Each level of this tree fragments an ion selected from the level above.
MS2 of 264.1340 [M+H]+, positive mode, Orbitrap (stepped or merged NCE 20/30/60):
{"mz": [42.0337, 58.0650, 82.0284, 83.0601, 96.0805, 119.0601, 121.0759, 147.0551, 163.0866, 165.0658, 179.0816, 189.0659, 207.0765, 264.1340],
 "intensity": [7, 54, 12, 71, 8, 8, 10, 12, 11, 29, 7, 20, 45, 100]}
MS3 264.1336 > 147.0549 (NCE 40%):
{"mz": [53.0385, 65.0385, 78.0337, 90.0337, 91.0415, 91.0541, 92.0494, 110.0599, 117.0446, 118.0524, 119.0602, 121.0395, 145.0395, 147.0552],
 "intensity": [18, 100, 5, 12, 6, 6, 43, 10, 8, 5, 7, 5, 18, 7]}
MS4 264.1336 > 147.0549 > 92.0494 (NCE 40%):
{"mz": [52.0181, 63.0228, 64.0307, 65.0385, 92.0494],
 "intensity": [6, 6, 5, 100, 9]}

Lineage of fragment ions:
C13H18N3O3+ -(C5H11NO2)-> C8H7N2O+ -(C2HNO)-> C6H6N+
formula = C13H17N3O3
smiles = Cn1nccc1C1C(C(=O)O)CCC(=O)N1C1CC1
